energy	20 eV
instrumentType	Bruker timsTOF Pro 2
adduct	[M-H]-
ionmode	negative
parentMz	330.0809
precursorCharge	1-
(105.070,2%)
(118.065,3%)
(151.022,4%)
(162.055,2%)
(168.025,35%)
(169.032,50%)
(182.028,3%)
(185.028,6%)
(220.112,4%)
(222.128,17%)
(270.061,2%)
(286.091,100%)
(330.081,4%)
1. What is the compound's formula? C17H17NO4S
2. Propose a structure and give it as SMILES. Cc1ccc(C)c(S(=O)(=O)N2CCc3cccc(C(=O)O)c32)c1
3. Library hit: 1-(2,5-dimethylbenzenesulfonyl)-2,3-dihydro-1H-indole-7-carboxylic acid
